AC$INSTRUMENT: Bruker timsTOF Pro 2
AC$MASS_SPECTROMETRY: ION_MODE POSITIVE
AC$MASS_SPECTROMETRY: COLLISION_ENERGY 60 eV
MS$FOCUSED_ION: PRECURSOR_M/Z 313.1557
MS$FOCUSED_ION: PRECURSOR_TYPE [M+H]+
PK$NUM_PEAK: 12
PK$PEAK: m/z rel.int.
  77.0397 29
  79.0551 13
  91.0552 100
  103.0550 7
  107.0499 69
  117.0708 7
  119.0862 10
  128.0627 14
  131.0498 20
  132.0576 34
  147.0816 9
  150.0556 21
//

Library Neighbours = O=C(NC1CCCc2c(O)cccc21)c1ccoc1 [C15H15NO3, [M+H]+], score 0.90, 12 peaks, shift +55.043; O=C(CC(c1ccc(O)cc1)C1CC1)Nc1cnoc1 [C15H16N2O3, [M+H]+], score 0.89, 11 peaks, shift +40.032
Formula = C18H20N2O3
Diagnostic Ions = 91.0552 = benzyl/tropylium; 77.0397 = phenyl
Groups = amide; benzene ring
Smiles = O=C(NC1CCc2ccccc2OC1)c1noc2c1CCCC2
